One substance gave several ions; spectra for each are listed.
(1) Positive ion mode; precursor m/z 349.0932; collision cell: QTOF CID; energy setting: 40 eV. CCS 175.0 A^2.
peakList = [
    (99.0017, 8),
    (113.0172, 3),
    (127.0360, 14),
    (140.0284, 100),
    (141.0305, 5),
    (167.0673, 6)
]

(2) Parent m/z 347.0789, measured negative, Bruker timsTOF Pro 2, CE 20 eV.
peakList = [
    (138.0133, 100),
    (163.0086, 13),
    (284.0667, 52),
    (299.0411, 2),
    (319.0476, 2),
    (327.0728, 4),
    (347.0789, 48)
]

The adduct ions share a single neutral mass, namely 348.0859 from 349.0932 as [M+H]+; 348.0862 from 347.0789 as [M-H]-.
Q: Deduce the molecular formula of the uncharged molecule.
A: C16H14F2N4OS
Q: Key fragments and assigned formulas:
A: from the [M+H]+ precursor, 167.0673 C10H9F2+, 127.0360 C7H5F2+, 113.0172 C4H5N2S+
Q: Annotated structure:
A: C1(NC(=O)Nc2snc(C)c2C#N)(c2c(F)cccc2F)CCC1
Q: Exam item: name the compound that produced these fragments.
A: 1-(4-cyano-3-methyl-1,2-thiazol-5-yl)-3-[1-(2,6-difluorophenyl)cyclobutyl]urea
